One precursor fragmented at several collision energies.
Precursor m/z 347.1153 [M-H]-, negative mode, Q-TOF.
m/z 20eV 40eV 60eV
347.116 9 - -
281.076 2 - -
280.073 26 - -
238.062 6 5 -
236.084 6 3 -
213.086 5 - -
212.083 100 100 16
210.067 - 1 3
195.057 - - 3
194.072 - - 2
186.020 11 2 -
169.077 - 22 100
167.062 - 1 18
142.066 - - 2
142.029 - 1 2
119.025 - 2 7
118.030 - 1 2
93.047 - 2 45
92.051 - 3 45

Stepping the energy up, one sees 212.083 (C12H10N3O-) lose its lead to 169.077 (C11H9N2-).
Q: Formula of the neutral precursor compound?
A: C19H16N4O3
Q: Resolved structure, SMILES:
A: O=C(Nc1ccncc1)c1cccc(NC(=O)c2conc2C2CC2)c1
Q: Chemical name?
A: 3-cyclopropyl-N-{3-[(pyridin-4-yl)carbamoyl]phenyl}-1,2-oxazole-4-carboxamide
